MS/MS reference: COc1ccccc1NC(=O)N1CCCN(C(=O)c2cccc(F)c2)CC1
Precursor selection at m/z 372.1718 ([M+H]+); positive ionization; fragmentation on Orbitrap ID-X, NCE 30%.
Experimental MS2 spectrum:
**s >30%** 123.0236 [C7H4FO+], 223.1239 [C12H16FN2O+], 249.1032 [C13H14FN2O2+]
**m 5-30%** 150.0545 [C8H8NO2+], 180.0817 [C10H11FNO+]
**w <5%** 100.0754 [C5H10NO+], 221.0725 [C11H10FN2O2+]
